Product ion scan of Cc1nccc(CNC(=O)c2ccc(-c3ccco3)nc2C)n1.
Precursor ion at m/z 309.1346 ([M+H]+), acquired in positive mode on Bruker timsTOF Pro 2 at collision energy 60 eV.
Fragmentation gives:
77.0390 (46, C6H5+), 102.0466 (8), 103.0545 (100), 117.0577 (9, C8H7N+), 128.0499 (12, C9H6N+), 129.0568 (9, C9H7N+), 130.0654 (80, C9H8N+), 131.0497 (46), 157.0521 (10), 158.0604 (74, C10H8NO+)
